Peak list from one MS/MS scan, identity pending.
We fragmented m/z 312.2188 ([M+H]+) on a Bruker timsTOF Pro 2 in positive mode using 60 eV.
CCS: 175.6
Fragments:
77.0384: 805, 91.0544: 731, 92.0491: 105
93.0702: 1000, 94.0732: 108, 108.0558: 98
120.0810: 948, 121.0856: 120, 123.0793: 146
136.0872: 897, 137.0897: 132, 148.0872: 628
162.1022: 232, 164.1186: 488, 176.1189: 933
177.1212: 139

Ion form [M+H]+; neutral M computed as 312.2188 - 1.0073 = 311.2115.
13 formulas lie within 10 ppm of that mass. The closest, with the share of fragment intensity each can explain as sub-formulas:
C18H25N5 +1.7 ppm, 93%
C15H26FN5O -2.0 ppm, 95%
C15H29N5S -9.1 ppm, 93%
Tied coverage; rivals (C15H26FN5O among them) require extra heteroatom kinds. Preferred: C18H25N5, +1.7 ppm, RDBE 9.
Key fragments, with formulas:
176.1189 C10H14N3+, loss of C8H12N2
164.1186 C9H14N3+, loss of C9H12N2
162.1022 C9H12N3+, loss of C9H14N2
148.0872 C8H10N3+, loss of C10H16N2
136.0872 C7H10N3+, loss of C11H16N2
123.0793 C6H9N3+, loss of C12H17N2
120.0810 C8H10N+, loss of C10H16N4
91.0544 C7H7+, loss of C11H19N5
77.0384 C6H5+, loss of C12H21N5
Pieces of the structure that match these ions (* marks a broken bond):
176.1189 *CCCC(C*)c1nnc2n1CCC2
123.0793 *C(*)c1nnc2n1CCC2
120.0810 *Cc1ccc(CC)cn1
Answer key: 5-ethyl-2-[(3-{5H,6H,7H-pyrrolo[2,1-c][1,2,4]triazol-3-yl}piperidin-1-yl)methyl]pyridine (C18H25N5); SMILES N1(Cc2ccc(CC)cn2)CCCC(c2nnc3n2CCC3)C1
